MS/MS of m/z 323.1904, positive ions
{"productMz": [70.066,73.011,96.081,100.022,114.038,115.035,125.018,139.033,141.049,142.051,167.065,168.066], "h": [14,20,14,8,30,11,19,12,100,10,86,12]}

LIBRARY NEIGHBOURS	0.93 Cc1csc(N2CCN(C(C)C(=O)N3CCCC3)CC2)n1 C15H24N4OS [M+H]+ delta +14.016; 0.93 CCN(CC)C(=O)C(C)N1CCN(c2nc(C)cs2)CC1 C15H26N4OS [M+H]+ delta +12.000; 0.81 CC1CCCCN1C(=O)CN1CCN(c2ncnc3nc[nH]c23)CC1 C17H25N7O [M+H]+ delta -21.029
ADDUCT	[M+H]+
CANDIDATE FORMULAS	C16H26N4OS (+1.2 ppm), C11H21F3N8 (-3.1 ppm), C14H31N2O2PS (-3.9 ppm), C12H26N4O6 (-6.6 ppm), C13H30N4OS2 (-9.2 ppm); 22 CHNOPSFCl formulas within 10 ppm
FORMULA	C16H26N4OS
FRAGMENTS	167.065 C8H11N2S+, 141.049 C6H9N2S+, 125.018 C5H5N2S+
GROUPS	amide, tertiary amine, piperidine, piperazine, thiazole
SMILES	C1CCCCN1C(=O)C(C)N1CCN(c2nc(C)cs2)CC1
INSTRUMENT	Bruker timsTOF Pro 2
COLLISION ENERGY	60 eV
CCS	180.9
